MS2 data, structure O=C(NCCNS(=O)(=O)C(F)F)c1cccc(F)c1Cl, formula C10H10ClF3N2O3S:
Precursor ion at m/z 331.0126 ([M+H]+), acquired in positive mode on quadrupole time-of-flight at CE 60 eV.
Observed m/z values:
strong (>30%): 128.9906 156.9854
medium (5-30%): 108.9842 156.9973
weak (<5%): 74.0153
